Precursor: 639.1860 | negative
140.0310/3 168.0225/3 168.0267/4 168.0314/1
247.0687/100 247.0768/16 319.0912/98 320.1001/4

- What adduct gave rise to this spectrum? [2M-H]-
- What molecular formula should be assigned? C16H14F2N2O3
- Assign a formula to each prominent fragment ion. 247.0687 C13H9F2N2O-; 168.0267 C8H4F2NO-
- Please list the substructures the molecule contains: carboxylic acid; amide; benzene ring; pyridine; aryl fluoride
- Canonical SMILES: O=C(O)CCN(Cc1ccc(F)c(F)c1)C(=O)c1cccnc1
- Instrument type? Bruker timsTOF Pro 2
- Energy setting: stepped 20/40/60 eV
- Collision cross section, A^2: 243.6
